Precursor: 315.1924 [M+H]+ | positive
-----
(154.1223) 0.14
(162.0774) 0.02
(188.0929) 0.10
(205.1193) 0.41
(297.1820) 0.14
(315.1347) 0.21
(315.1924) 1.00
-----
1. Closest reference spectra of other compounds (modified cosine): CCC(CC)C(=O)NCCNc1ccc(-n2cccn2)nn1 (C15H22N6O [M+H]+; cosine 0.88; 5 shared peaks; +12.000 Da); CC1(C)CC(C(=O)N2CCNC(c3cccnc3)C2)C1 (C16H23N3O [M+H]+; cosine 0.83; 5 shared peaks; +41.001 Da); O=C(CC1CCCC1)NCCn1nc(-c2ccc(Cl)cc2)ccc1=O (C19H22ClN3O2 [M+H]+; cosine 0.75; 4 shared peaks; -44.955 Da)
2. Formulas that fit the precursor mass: C16H22N6O (-1.2 ppm), C18H25F3O (-2.0 ppm), C8H24ClFN10 (-2.1 ppm), C15H26N2O5 (+3.0 ppm); 10 CHNOPSFCl formulas within 5 ppm
3. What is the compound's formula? C16H22N6O
4. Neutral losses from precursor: H2O (water) to 297.1820
5. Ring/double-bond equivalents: 9
6. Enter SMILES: O=C(NCCNc1ccc(-n2cccn2)nn1)C1CCCCC1
7. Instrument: Orbitrap ID-X
8. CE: NCE 20%
